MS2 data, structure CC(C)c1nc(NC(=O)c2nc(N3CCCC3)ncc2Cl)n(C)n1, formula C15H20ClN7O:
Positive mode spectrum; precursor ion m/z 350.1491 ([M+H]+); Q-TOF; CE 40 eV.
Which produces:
130.0170 : 28; 140.0017 : 29; 142.0172 : 593; 151.0622 : 29; 152.0696 : 37; 167.0932 : 677; 182.0483 : 240; 184.0642 : 999
